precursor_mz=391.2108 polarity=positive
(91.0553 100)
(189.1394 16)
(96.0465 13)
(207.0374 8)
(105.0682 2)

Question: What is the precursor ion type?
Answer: [M+Na]+
Question: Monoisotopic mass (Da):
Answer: 368.2212
Question: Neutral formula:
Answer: C21H28N4O2
Question: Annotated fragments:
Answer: 189.1394 C12H17N2+; 91.0553 C7H7+
Question: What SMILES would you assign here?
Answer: C1CC(N(C)Cc2noc(C3CCCCC3)n2)C(=O)N1Cc1ccccc1
Question: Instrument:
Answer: Bruker timsTOF Pro 2
Question: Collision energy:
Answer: 60 eV
Question: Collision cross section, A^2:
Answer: 203.3
